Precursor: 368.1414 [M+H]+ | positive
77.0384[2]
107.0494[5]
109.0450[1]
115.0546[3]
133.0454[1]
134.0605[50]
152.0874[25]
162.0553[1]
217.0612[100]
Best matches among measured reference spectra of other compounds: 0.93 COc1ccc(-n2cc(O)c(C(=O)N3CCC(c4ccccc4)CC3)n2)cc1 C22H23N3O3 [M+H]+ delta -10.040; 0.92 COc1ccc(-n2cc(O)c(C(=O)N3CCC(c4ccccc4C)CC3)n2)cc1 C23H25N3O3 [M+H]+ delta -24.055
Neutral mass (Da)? 367.1332
Candidate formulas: C22H22ClNO2 (+0.6 ppm), C20H18FN3O3 (+2.5 ppm), C18H20F3N3S (+3.1 ppm), C8H18F5N9S (+4.1 ppm), C16H27Cl2NO4 (+6.6 ppm); 90 CHNOPSFCl formulas within 10 ppm
Neutral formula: C20H18FN3O3
Looking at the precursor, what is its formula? C20H19FN3O3+
Identify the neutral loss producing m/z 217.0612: C9H10FN
Annotated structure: COc1ccc(-n2cc(O)c(C(=O)NC3(c4cccc(F)c4)CC3)n2)cc1
Name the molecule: N-[1-(3-fluorophenyl)cyclopropyl]-4-hydroxy-1-(4-methoxyphenyl)-1H-pyrazole-3-carboxamide
Which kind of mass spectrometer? Bruker timsTOF Pro 2
Collision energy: 40 eV
Collision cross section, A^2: 194.3
